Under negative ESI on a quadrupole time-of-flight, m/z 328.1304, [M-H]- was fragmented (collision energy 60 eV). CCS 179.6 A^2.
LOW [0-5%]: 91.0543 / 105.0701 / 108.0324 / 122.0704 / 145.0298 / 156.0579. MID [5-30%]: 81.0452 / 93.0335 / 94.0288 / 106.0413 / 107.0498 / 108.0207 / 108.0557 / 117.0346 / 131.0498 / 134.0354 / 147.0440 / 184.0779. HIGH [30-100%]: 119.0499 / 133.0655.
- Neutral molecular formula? C17H19N3O4
- Identify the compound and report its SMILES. CC(C)(C(=O)O)n1cc(NC(=O)C2COc3ccccc3C2)cn1
- Chemical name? 2-[4-(3,4-dihydro-2H-1-benzopyran-3-amido)-1H-pyrazol-1-yl]-2-methylpropanoic acid
